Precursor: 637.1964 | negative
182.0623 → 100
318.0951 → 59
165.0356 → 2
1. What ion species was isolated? [2M-H]-
2. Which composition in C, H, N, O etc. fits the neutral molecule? C17H15F2NO3
3. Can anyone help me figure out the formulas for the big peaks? 318.0951 C17H14F2NO3-, 182.0623 C9H9FNO2-
4. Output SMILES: O=C(Cc1cccc(F)c1)NC(Cc1ccc(F)cc1)C(=O)O
5. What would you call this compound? 3-(4-fluorophenyl)-2-[2-(3-fluorophenyl)acetamido]propanoic acid
6. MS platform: Bruker timsTOF Pro 2
7. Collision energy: 40 eV
8. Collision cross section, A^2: 236.0
